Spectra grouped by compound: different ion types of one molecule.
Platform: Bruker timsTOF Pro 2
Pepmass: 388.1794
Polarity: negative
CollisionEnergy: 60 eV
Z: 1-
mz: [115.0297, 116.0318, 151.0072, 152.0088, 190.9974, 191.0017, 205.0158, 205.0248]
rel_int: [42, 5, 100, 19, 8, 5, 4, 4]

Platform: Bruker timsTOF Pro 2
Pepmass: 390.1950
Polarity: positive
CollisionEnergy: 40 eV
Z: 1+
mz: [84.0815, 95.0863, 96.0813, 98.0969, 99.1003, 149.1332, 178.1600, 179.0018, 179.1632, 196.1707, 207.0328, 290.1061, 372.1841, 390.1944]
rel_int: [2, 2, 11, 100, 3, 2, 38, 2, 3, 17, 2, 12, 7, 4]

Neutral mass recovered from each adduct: 389.1867 from 388.1794 as [M-H]-, 389.1877 from 390.1950 as [M+H]+.
Formula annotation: C21H28ClN3O2
Main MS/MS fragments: from the [M-H]- precursor, 205.0158 C10H6ClN2O-, 191.0017 C9H4ClN2O-, 151.0072 C7H4ClN2-, 115.0297 C7H3N2-
What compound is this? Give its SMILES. N#Cc1ccc(NC(=O)CCN2CCCCC2C2CCCCC2O)cc1Cl
